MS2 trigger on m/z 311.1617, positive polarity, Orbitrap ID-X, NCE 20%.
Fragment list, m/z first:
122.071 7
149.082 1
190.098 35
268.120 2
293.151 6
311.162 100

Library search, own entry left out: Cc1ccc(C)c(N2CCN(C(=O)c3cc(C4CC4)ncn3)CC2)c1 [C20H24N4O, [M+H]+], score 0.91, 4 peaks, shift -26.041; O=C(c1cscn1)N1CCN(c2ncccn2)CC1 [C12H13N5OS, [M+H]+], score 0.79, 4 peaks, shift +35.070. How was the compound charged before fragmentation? [M+H]+. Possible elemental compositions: C18H21F3O (-0.1 ppm), C13H27O6P (-0.3 ppm), C16H18N6O (+0.7 ppm), C15H28ClFOS (+3.5 ppm), C14H28FO2PS (+4.1 ppm); 17 CHNOPSFCl formulas within 5 ppm. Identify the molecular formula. C16H18N6O. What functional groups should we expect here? amide; piperazine; pyrimidine. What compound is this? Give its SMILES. O=C(c1cc(C2CC2)ncn1)N1CCN(c2ncccn2)CC1.
